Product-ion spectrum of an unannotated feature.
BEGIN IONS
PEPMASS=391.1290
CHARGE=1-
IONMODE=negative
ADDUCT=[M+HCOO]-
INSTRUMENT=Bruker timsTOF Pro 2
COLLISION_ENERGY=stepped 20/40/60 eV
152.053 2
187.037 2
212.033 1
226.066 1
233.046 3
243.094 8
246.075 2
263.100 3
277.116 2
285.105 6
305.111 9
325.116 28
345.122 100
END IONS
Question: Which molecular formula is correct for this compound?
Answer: C16H18F4N2O2
Question: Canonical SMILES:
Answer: CC(=O)NC1CCC(C(F)(F)F)N(C(=O)c2cc(C)cc(F)c2)C1
